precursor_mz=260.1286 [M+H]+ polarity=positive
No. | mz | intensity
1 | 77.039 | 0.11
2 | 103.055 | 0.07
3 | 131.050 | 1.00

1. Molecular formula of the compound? C15H17NO3
2. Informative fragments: 77.039 = phenyl
3. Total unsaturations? 8
4. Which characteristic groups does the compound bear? carboxylic acid, tertiary amine, benzene ring, piperidine, furan
5. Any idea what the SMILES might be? O=C(O)C1CCCN(Cc2cc3ccccc3o2)C1
6. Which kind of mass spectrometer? Bruker timsTOF Pro 2
7. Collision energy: stepped 20/40/60 eV
8. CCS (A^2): 162.4
